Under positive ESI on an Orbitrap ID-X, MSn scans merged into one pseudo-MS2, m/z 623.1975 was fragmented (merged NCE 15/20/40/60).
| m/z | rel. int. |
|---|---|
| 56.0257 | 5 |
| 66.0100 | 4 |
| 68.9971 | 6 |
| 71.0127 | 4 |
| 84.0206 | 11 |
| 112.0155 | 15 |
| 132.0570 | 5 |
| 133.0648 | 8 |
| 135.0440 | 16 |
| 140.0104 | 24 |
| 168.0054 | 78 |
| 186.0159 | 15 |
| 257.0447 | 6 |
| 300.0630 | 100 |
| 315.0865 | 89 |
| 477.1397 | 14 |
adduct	[M+H]+
candidate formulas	C32H37Cl2FO7 (+0.3 ppm), C29H34O15 (+0.7 ppm), C26H35FO16 (-1.1 ppm), C26H38Cl2F2N6OS2 (+1.4 ppm), C24H41Cl2F5O6S (-3.0 ppm); 490 CHNOPSFCl formulas within 5 ppm
formula	C29H34O15
class	Flavonoids / Flavonoid glycosides
groups	phenol, alcohol, methoxy, glycoside, benzene ring
name	Pectolinarin
smiles	COc1ccc(-c2cc(=O)c3c(O)c(OC)c(OC4OC(COC5OC(C)C(O)C(O)C5O)C(O)C(O)C4O)cc3o2)cc1
main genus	Cirsium
